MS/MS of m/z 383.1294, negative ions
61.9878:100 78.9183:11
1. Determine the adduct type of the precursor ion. [M+Cl]-
2. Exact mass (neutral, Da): 348.1598
3. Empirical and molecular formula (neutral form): C17H21FN4O3
4. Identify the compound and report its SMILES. Cc1noc(C)c1CC(=O)NC1CCC(Oc2ncc(F)cn2)CC1
5. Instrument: Orbitrap ID-X
6. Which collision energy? NCE 60%
